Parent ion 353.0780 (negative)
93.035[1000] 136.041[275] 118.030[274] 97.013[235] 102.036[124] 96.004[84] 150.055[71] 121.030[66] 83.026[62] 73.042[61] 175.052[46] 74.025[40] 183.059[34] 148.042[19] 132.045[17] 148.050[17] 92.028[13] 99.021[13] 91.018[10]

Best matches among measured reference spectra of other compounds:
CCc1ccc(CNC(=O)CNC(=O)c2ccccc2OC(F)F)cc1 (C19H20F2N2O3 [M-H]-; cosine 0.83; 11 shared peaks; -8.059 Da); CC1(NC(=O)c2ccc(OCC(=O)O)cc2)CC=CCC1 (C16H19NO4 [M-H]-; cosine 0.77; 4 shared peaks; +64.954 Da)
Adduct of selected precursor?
[M-H]-
MONOISOTOPIC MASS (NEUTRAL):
354.0850
Provide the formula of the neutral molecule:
C16H16F2N2O3S
Peak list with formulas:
175.052 C9H7N2O2-, 150.055 C8H8NO2-, 121.030 C7H5O2-, 96.004 C5H4S-, 73.042 C2H5N2O-
Propose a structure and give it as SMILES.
O=C(CNC(=O)c1ccccc1OC(F)F)NCCc1cccs1
Instrument:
Bruker timsTOF Pro 2
Which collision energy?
60 eV
CCS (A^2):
178.4
